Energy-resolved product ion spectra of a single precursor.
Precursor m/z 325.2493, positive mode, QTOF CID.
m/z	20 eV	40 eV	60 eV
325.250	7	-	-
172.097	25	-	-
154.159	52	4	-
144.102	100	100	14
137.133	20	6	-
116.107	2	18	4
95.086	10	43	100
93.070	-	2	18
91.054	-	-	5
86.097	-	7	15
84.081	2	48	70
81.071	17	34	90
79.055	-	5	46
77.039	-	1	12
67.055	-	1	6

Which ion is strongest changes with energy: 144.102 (C7H14NO2+) at the low end, 95.086 (C7H11+) at the high end.
Adduct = [M+H]+
Formula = C18H32N2O3
Smiles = C(=O)(COC)NC(C(=O)NCC1CC1C1CCCCC1)C(C)C
